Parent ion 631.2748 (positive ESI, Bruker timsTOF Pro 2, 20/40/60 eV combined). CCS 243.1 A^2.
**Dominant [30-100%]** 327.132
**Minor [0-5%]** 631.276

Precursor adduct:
[2M+Na]+
Elemental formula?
C16H20N2O4
